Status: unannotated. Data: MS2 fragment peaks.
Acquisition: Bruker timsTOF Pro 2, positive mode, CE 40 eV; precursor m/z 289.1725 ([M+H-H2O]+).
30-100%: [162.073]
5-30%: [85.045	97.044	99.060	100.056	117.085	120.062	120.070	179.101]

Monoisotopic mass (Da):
306.1755
Composition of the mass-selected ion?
C14H23F2N2O2+
What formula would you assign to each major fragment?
162.073 C7H10F2NO+, 100.056 C5H7FN+, 99.060 C6H8F+
Peak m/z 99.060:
C6H8F+
If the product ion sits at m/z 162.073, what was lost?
C7H13NO
Molecular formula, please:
C14H24F2N2O3
Rings/DBs:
3
Key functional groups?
alcohol, urea, piperidine
Q: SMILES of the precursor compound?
C1CC(O)(CCNC(=O)N2CCC(C(F)F)CC2)CCO1
